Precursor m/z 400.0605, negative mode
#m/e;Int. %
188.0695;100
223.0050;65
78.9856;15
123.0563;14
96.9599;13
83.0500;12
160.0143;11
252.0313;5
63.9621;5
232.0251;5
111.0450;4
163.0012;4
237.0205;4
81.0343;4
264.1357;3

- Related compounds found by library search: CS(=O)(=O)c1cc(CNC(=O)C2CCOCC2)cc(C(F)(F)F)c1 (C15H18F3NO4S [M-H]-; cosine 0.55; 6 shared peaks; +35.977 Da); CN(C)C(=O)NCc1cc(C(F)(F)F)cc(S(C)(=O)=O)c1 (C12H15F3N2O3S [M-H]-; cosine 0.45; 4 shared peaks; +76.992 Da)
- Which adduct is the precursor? [M+Cl]-
- Formulas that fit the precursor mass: C15H18F3NO4S (+0.6 ppm), C13H13ClFN9O (-1.3 ppm), C11H20N5O5PS (-3.2 ppm), C8H22Cl2N7O3P (+3.3 ppm), C9H19F3N5O3PS (+3.5 ppm); 58 CHNOPSFCl formulas within 5 ppm
- Best-fit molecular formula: C15H18F3NO4S
- Can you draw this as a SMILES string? C(NC(=O)C1(O)CCCC1)c1cc(C(F)(F)F)cc(S(C)(=O)=O)c1
- Instrument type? Orbitrap ID-X
- Collision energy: NCE 60
